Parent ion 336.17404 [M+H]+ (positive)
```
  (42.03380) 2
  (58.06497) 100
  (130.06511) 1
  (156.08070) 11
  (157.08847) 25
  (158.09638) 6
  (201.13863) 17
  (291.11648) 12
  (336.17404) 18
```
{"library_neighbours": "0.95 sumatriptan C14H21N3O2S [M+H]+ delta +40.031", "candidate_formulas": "C17H25N3O2S (0.0 ppm), C15H19F2N7 (-0.7 ppm), C16H27ClFNO3 (+1.2 ppm), C12H20F3N7O (-4.1 ppm); 17 CHNOPSFCl formulas within 5 ppm", "formula": "C17H25N3O2S", "smiles": "CN(C)CCc1c[nH]c2ccc(CS(=O)(=O)N3CCCC3)cc12", "name": "Almotriptan", "instrument": "Orbitrap ID-X", "collision_energy": "NCE 20/30/60 merged"}
